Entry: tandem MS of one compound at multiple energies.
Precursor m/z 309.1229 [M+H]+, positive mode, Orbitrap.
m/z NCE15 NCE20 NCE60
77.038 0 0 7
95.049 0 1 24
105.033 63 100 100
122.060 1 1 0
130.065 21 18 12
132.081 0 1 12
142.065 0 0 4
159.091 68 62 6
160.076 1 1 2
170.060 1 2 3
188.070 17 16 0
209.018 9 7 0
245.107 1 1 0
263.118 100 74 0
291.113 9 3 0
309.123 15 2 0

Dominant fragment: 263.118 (C17H15N2O+) at low energy, 105.033 (C7H5O+) at high energy.
What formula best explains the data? C18H16N2O3. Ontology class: Benzenoids / Benzene and substituted derivatives. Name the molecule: N-benzoyltryptophan. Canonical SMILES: O=C(NC(Cc1c[nH]c2ccccc12)C(=O)O)c1ccccc1.
